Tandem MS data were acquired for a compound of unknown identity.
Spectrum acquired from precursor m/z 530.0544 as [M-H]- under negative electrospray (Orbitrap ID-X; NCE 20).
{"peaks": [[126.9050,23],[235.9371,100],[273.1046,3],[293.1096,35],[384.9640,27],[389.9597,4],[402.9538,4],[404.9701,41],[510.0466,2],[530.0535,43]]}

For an [M-H]- ion, the uncharged species has mass 530.0544 + 1.0073 = 531.0617 Da.
The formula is C21H21F3IN3O2 (-2.6 ppm, RDBE 11).
How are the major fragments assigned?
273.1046 C15H14FN2O2-, loss of C6H6F2IN
235.9371 C6H4FIN-, loss of C15H16F2N2O2
126.9050 I-, loss of C21H20F3N3O2; iodide
Superclass/class: Benzoic acids and derivatives
Confirmed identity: Cobimetinib, C21H21F3IN3O2, C1CCCNC1C1(O)CN(C(=O)c2ccc(F)c(F)c2Nc2ccc(I)cc2F)C1
